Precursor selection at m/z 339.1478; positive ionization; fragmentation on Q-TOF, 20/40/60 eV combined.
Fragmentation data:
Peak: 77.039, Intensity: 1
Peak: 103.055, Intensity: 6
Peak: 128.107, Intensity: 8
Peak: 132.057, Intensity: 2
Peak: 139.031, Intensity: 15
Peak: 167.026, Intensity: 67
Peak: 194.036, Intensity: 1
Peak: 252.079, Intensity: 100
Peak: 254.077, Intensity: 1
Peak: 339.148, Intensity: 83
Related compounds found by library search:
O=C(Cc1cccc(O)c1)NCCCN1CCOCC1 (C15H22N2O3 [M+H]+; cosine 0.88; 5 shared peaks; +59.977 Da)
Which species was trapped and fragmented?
[M+H]+
Which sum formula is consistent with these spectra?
C17H23ClN2O3
Major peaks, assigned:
252.079 C13H15ClNO2+, 167.026 C9H8ClO+, 139.031 C8H8Cl+
Identify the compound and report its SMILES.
CC(CN1CCOCC1)NC(=O)Cc1cc(Cl)cc2c1OCC2
